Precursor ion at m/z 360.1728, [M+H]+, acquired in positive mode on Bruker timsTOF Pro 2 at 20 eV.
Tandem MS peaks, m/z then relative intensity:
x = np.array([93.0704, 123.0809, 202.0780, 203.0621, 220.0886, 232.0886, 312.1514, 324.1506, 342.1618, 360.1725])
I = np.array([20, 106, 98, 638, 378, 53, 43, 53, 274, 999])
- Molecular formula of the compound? C19H22FN3O3
- So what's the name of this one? 1-(3-fluorophenyl)-N-[(1R,3R)-3-hydroxy-7-oxaspiro[3.5]nonan-1-yl]-5-methyl-1H-pyrazole-3-carboxamide
- Top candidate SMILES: Cc1cc(C(=O)NC2CC(O)C23CCOCC3)nn1-c1cccc(F)c1
